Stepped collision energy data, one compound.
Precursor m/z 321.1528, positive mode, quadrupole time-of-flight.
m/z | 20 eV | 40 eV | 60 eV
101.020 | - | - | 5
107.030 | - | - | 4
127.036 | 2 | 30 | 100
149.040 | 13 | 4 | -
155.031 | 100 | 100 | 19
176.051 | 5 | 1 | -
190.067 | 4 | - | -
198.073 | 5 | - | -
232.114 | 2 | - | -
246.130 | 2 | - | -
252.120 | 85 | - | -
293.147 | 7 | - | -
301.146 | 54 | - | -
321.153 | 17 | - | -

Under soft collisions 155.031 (C8H5F2O+) leads; under hard collisions 127.036 (C7H5F2+) leads.
Q: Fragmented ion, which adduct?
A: [M+H]+
Q: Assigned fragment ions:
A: 301.146 C16H18FN4O+; 252.120 C14H16F2NO+; 155.031 C8H5F2O+; 149.040 C9H6FO+; 127.036 C7H5F2+
Q: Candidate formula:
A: C16H18F2N4O
Q: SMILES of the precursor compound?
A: O=C(c1cccc(C(F)F)c1)N1CCCC(Cn2ccnn2)C1
